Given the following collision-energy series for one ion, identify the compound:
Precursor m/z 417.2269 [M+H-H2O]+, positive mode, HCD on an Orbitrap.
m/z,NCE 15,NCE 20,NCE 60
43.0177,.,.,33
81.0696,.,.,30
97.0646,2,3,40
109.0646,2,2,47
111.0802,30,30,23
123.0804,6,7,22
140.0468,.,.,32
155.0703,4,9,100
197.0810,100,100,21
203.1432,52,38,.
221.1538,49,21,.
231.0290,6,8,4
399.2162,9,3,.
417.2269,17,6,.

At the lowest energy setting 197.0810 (C10H13O4+) is the base peak; at the highest, 155.0703 (C8H11O3+) is.
FRAGMENTS: 221.1538 C14H21O2+; 203.1432 C14H19O+; 197.0810 C10H13O4+; 155.0703 C8H11O3+; 140.0468 C7H8O3+; 123.0804 C8H11O+; 111.0802 C7H11O+; 109.0646 C7H9O+
FORMULA: C24H34O7
CLASS: Fatty Acyls / Fatty alcohols
SMILES: CC(=CC1(C)OC(C)C2(C)OC12)C=C(C)C(O)C(C)(O)c1oc(=O)c(C)c(OC)c1C
NAME: Verrucosidinol
REPORTED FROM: Penicillium aurantiogriseum
